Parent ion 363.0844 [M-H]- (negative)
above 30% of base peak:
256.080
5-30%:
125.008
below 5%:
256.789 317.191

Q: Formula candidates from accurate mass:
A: C17H20N2O3S2 (+0.4 ppm), C25H16OS (-1.4 ppm), C10H14F6N6S (+3.3 ppm), C16H25ClO3S2 (-4.6 ppm), C12H18ClFN6O2S (+8.9 ppm); 134 CHNOPSFCl formulas within 10 ppm
Q: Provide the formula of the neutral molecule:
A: C17H20N2O3S2
Q: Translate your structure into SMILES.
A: CS(=O)(=O)NCCc1ccc(C(=O)N2CCc3ccccc3C2)s1
Q: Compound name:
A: N-{2-[5-(1,2,3,4-tetrahydroisoquinoline-2-carbonyl)thiophen-2-yl]ethyl}methanesulfonamide
Q: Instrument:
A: Bruker timsTOF Pro 2
Q: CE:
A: 20/40/60 eV combined
Q: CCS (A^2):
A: 195.2
